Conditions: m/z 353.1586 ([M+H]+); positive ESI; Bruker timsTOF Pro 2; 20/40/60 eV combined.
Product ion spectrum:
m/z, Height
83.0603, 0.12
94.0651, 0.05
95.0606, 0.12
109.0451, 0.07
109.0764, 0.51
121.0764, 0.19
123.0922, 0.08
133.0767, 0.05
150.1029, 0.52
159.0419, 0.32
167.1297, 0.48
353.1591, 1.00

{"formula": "C17H19F3N4O", "smiles": "Cn1cnc(C2CN(C(=O)Cc3ccccc3C(F)(F)F)CC2N)c1"}
